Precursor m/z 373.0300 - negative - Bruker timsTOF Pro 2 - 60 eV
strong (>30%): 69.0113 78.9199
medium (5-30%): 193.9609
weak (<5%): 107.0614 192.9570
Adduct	[M-H]-
Formula	C16H15BrN4O2
Precursor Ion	C16H14BrN4O2-
Fragments	193.9609 C8H5BrN-, 78.9199 Br-, 69.0113 C2HN2O-
Smiles	O=C(c1[nH]c2ccccc2c1Br)N1CCCCC1c1ncon1
